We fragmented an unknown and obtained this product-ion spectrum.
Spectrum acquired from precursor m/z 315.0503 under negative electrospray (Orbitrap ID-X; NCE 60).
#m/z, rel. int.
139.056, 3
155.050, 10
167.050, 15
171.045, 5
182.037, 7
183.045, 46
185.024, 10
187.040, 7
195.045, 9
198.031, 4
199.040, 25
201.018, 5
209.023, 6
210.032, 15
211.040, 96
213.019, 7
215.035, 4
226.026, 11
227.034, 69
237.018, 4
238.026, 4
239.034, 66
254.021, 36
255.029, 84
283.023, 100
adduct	[M-H]-
precursor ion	C16H11O7-
fragments	283.023 C15H7O6-; 255.029 C14H7O5-; 239.034 C14H7O4-; 227.034 C13H7O4-; 211.040 C13H7O3-
neutral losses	CH4O (methanol) to 283.023
formula	C16H12O7
smiles	COCc1c(O)cc2c(c1O)C(=O)c1c(O)cc(O)cc1C2=O
